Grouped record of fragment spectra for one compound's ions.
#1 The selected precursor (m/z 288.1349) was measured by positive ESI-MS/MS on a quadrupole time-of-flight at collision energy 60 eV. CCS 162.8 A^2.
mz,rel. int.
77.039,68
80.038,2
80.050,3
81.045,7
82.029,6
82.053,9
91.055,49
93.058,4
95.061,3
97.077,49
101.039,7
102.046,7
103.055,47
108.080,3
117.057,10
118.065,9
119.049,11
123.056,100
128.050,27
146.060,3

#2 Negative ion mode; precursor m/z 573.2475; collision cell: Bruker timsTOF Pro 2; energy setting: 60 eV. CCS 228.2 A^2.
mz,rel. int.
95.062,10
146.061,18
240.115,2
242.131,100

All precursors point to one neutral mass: 287.1276 from 288.1349 as [M+H]+; 287.1274 from 573.2475 as [2M-H]-.
{"formula": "C15H17N3O3", "fragments": "from the [M+H]+ precursor, 123.056 C6H7N2O+, 103.055 C8H7+, 97.077 C5H9N2+, 91.055 C7H7+, 77.039 C6H5+", "name": "2-[3-(1,3-dimethyl-1H-pyrazole-5-amido)phenyl]propanoic acid", "smiles": "Cc1cc(C(=O)Nc2cccc(C(C)C(=O)O)c2)n(C)n1"}
